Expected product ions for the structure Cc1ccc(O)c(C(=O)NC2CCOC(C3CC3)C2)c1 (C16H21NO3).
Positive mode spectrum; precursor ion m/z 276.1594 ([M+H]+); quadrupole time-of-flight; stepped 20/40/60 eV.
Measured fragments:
```text
65.0390, 2%
74.0604, 7%
77.0391, 42%
79.0546, 76%
81.0702, 19%
83.0496, 7%
91.0546, 33%
105.0700, 9%
107.0497, 21%
107.0859, 33%
125.0965, 15%
135.0447, 100%
142.1232, 11%
152.0710, 23%
208.0973, 12%
276.1596, 26%
```
Collision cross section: 164.1
